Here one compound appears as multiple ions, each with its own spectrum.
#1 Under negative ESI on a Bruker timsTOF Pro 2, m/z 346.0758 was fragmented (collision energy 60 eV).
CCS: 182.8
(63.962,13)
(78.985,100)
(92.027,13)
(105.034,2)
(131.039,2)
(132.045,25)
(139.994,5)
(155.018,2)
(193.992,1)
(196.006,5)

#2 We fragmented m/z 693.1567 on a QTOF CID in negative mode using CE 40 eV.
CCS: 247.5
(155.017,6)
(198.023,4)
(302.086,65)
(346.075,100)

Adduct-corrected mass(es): 347.0831 from 346.0758 as [M-H]-, 347.0820 from 693.1567 as [2M-H]-.
Q: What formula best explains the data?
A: C17H17NO5S
Q: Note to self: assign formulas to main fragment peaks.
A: from the [2M-H]- precursor, 346.075 C17H16NO5S-; 302.086 C16H16NO3S-; 198.023 C8H8NO3S-; 155.017 C7H7O2S-
Q: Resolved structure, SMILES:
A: C(c1ccccc1)C(NC(=O)c1cccc(S(C)(=O)=O)c1)C(=O)O
